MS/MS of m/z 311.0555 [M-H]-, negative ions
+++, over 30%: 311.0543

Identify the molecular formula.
C17H12O6
Instrument:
Orbitrap ID-X
Collision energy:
NCE 20
